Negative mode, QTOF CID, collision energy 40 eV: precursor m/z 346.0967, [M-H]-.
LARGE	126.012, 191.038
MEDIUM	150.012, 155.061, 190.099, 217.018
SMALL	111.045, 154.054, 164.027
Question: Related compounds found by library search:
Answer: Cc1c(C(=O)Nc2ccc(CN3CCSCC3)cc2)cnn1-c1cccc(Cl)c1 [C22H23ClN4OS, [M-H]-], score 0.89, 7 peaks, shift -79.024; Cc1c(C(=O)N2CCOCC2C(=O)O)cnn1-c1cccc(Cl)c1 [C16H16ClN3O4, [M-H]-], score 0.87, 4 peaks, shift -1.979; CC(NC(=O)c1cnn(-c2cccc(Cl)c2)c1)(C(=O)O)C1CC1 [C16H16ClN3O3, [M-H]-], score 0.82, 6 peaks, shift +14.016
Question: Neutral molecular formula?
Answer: C17H18ClN3O3
Question: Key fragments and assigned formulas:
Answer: 217.018 C11H6ClN2O-, 191.038 C10H8ClN2-, 190.099 C10H12N3O-
Question: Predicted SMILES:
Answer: Cc1c(C(=O)NC(C)(C(=O)O)C2CC2)cnn1-c1cccc(Cl)c1
